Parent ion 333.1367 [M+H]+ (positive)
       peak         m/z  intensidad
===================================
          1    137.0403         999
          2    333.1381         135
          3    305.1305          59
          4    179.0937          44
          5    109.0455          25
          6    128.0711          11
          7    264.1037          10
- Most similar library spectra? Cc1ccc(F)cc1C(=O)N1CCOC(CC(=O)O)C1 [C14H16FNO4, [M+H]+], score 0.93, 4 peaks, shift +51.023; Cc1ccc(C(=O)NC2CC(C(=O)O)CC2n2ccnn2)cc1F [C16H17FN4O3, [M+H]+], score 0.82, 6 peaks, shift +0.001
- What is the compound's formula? C16H17FN4O3
- Assign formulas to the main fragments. 137.0403 C8H6FO+
- Peaks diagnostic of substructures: 109.0455 = fluorobenzyl
- Functional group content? carboxylic acid, amide, benzene ring, aryl fluoride
- Give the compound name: (3R,4S)-3-(4-fluoro-2-methylbenzamido)-4-(1H-1,2,3-triazol-1-yl)cyclopentane-1-carboxylic acid
- Compound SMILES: Cc1cc(F)ccc1C(=O)NC1CC(C(=O)O)CC1n1ccnn1
- Instrument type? Bruker timsTOF Pro 2
- Which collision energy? 20 eV
